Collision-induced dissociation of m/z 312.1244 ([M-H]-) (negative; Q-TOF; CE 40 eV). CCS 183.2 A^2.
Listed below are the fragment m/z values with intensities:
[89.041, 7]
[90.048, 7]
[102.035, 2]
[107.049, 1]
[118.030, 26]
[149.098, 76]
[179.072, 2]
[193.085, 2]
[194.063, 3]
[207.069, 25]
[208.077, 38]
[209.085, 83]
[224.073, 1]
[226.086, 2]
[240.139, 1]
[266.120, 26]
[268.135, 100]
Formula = C18H19NO4
Name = 2-{4-[(propan-2-yloxy)methyl]benzamido}benzoic acid
Smiles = CC(C)OCc1ccc(C(=O)Nc2ccccc2C(=O)O)cc1
